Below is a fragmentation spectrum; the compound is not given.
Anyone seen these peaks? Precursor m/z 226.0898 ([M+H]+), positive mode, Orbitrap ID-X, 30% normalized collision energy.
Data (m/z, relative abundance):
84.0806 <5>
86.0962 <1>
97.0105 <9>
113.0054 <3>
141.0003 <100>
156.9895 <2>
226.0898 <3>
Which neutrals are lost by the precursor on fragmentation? C5H11N (piperidine) to 141.0003
Give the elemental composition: C11H15NO2S
Can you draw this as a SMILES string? O=C(O)c1ccc(CN2CCCCC2)s1
